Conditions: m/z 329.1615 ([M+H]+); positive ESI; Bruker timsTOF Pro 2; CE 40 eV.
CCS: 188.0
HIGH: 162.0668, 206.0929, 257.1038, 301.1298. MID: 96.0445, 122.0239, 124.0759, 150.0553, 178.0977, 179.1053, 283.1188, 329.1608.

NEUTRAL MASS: 328.1535
PRECURSOR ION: C17H21N4O3+
NEUTRAL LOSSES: C2H4 (ethylene) to 301.1298
FORMULA: C17H20N4O3
SMILES: O=C(Nc1ccc(N2CCOCC2)nc1)c1coc(C2CCC2)n1
NAME: 2-cyclobutyl-N-[6-(morpholin-4-yl)pyridin-3-yl]-1,3-oxazole-4-carboxamide
